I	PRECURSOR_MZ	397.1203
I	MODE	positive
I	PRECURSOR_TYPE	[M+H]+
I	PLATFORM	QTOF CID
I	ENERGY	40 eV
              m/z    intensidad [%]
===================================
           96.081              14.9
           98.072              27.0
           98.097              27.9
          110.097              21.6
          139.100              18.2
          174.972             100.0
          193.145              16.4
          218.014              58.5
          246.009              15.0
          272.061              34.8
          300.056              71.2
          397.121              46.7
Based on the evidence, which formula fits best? C18H22Cl2N4O2
Putative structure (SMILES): c1c(Cl)cc(Cl)cc1OCC(=O)N1CCCC(Cn2nc(C)nc2C)C1
